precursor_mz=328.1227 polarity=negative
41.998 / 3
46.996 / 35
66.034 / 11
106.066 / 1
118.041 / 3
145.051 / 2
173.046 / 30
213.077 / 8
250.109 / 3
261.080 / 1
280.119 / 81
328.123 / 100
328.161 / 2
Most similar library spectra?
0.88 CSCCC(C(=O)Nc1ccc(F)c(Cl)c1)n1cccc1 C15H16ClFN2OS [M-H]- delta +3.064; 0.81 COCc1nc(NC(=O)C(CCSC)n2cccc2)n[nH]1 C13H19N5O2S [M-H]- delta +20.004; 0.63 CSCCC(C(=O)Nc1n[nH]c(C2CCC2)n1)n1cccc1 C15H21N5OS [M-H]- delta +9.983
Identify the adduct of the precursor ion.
[M-H]-
Which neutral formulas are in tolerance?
C10H22Cl2FN7 (+0.6 ppm), C16H19N5OS (-3.2 ppm), C16H25ClNO2P (-3.5 ppm); 22 CHNOPSFCl formulas within 5 ppm
Proposed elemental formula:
C16H19N5OS
Structural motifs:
amide, thioether, pyridine
Canonical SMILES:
CSCCC(C(=O)NCc1nnc2ccccn12)n1cccc1
Which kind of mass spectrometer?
Orbitrap ID-X
Energy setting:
NCE 20
